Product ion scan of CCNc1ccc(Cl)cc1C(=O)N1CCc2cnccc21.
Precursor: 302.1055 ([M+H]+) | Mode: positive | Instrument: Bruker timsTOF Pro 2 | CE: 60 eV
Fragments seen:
121.076 1000 C7H9N2+, 164.026 281 C9H7ClN+, 128.050 73 C9H6N+, 129.057 62 C9H7N+, 119.064 48, 94.066 33 C6H8N+
